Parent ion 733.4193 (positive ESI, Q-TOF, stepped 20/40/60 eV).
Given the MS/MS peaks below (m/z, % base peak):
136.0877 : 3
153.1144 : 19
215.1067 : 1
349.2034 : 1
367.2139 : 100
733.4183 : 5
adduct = [2M+H]+
formula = C21H26N4O2
smiles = CC1(C)CC2(CC2C(=O)NCc2nnc3n2CCCC3)c2ccccc2O1
